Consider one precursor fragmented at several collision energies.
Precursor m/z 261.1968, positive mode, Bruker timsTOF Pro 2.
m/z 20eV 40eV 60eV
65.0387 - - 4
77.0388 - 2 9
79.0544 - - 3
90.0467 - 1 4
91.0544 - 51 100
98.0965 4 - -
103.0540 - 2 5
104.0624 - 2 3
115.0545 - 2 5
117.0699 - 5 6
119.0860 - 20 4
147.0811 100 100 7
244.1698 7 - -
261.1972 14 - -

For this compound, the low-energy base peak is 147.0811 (C10H11O+) and the high-energy base peak is 91.0544 (C7H7+).
Which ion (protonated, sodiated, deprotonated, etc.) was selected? [M+H]+
Assign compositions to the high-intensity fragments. 147.0811 C10H11O+; 119.0860 C9H11+; 91.0544 C7H7+
What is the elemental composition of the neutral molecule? C16H24N2O
Best-matching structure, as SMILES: CCCc1ccc(C(=O)N2CCC(N)CC2C)cc1
